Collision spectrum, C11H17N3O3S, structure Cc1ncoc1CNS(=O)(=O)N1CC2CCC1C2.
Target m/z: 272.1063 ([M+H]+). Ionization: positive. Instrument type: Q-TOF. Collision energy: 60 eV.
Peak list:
Ion m/z & int \\
97.0531 & 1.000 \\
81.0708 & 0.381 \\
83.0614 & 0.290 \\
175.0180 & 0.286 \\
98.0973 & 0.273 \\
79.0555 & 0.244 \\
83.0379 & 0.123 \\
82.0530 & 0.100 \\
